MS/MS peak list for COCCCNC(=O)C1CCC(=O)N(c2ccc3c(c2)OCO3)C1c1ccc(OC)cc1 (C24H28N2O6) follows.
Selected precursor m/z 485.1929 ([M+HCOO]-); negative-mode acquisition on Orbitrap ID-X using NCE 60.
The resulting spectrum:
[
- mz=44.998; rel=100; id=CHO2-
- mz=69.034; rel=4
- mz=142.087; rel=33
- mz=184.097; rel=17
]
